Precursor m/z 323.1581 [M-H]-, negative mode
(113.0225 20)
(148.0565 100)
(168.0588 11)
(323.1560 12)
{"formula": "C17H22F2N2O2", "groups": "urea; benzene ring; aryl fluoride", "smiles": "CC(NC(=O)NC1CC1c1cccc(F)c1F)C1CCOCC1", "instrument": "Bruker timsTOF Pro 2", "collision_energy": "stepped 20/40/60 eV", "ccs": "188.2"}
